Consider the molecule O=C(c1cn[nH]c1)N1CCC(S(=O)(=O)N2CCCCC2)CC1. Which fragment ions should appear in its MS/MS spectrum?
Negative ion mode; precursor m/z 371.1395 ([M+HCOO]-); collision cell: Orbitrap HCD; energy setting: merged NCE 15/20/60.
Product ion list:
- 0-5%: 94.0167 [C4H2N2O-]
- 5-30%: 44.9977 63.9619 [O2S-] 64.9697 [HO2S-] 122.0354 [C5H4N3O-] 148.0432 [C5H10NO2S-] 176.0822 [C9H10N3O-] 178.0979 [C9H12N3O-]
- 30-100%: 325.1340 [C14H21N4O3S-]
